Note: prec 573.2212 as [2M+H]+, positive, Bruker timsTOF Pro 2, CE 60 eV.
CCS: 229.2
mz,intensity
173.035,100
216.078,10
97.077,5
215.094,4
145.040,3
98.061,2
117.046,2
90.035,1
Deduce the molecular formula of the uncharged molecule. C14H14N4O3
What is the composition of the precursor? C28H29N8O6+
Exercise: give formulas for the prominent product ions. 216.078 C11H10N3O2+, 173.035 C9H5N2O2+, 97.077 C5H9N2+
Determine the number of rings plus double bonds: 10
Candidate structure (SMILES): O=C1CCN(C(=O)c2ccc(-c3ncon3)cc2)CCN1
